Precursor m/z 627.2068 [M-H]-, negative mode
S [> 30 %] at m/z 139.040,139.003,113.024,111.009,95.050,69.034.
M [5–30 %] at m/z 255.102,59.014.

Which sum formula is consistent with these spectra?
C32H36O13
Main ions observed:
139.003 C6H3O4-; 111.009 C5H3O3-; 69.034 C4H5O-
Substructure-indicative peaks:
113.024 = hexuronic-acid or hexose ring fragment; 59.014 = acetate or sugar cross-ring ion
Class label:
Phenylpropanoids and polyketides > Macrolides and analogues
Which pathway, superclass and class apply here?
Terpenoids > Monoterpenoids
Any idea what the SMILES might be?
CC=C1C(OC2OC(CO)C(O)C(O)C2O)OC=C2C(=O)OCCc3ccc(O)c(c3)Oc3ccc(cc3)CCOC(=O)CC21
Documented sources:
Fraxinus uhdei
Which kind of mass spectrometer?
Orbitrap ID-X
Collision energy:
60% (normalized)
